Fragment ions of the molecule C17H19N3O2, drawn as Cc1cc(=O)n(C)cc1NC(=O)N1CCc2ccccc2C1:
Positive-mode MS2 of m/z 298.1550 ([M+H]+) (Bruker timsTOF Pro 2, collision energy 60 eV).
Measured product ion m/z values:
strong (>30%): 122.0478 [C6H6N2O+] 165.0664 [C8H9N2O2+]
medium (5-30%): 78.0335 [C5H4N+] 92.0494 [C6H6N+] 94.0529 [C5H6N2+] 94.0652 [C6H8N+] 105.0450 [C6H5N2+] 109.0763 [C6H9N2+] 119.0605 [C7H7N2+] 120.0446 [C7H6NO+] 121.0398 [C6H5N2O+] 133.0399 [C7H5N2O+] 137.0714 [C7H9N2O+] 147.0555 [C8H7N2O+] 150.0428 [C7H6N2O2+]
weak (<5%): 77.0379 [C6H5+]
CCS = 176.4
